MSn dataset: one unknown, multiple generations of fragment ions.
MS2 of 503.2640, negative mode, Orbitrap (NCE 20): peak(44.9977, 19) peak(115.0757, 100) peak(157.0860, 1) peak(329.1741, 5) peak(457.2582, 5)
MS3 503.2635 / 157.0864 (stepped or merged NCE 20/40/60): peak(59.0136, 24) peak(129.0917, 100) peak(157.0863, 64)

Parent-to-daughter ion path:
C28H39O8-, minus C20H26O5 gives C8H13O3-
1. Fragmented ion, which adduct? [M+HCOO]-
2. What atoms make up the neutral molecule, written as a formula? C27H38O6
3. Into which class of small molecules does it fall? Steroids and steroid derivatives / Pregnane steroids
4. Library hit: prednisolone tebutate
5. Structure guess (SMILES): CC(C)(C)CC(=O)OCC(=O)C1(O)CCC2C3CCC4=CC(=O)C=CC4(C)C3C(O)CC21C
